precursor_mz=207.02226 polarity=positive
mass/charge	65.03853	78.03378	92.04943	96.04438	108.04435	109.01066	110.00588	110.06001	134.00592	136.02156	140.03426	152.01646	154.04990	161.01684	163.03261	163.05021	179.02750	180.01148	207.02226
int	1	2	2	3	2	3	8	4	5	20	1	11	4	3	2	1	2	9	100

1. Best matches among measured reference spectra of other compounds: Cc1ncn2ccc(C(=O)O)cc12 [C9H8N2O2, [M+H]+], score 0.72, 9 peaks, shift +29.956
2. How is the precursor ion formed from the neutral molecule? [M+H]+
3. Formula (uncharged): C9H6N2O2S
4. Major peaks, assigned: 96.04438 C5H6NO+
5. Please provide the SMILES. O=C(O)c1ccc(-c2cscn2)nc1
6. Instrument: Orbitrap ID-X
7. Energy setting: stepped or merged NCE 15/20/60
